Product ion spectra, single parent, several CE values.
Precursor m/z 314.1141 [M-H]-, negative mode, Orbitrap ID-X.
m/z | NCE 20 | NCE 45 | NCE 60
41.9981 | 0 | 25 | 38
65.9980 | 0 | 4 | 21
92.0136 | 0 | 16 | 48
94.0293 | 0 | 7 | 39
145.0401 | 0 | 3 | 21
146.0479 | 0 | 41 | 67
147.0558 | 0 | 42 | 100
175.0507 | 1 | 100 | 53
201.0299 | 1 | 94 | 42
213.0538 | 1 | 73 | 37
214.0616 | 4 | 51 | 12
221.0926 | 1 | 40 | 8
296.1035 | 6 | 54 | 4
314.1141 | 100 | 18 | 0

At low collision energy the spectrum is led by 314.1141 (C16H16N3O4-); at high energy, 147.0558 (C8H7N2O-) takes over.
1. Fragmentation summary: 296.1035 C16H14N3O3-; 214.0616 C11H8N3O2-; 213.0538 C11H7N3O2-; 201.0299 C10H5N2O3-; 175.0507 C9H7N2O2-; 147.0558 C8H7N2O-; 146.0479 C8H6N2O-; 145.0401 C8H5N2O-
2. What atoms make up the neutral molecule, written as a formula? C16H17N3O4
3. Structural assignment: Cc1nc(-c2ccco2)[nH]c(=O)c1C(=O)N1CCC2CC2(O)C1
